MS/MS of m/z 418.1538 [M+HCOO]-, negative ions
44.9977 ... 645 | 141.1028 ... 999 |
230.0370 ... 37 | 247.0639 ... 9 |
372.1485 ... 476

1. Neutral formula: C20H24ClN3O2
2. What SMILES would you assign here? CNC(=O)C1CCCN(C(=O)NC(C)c2ccc(Cl)c3ccccc23)C1
3. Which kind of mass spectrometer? Orbitrap ID-X
4. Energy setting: NCE 20%
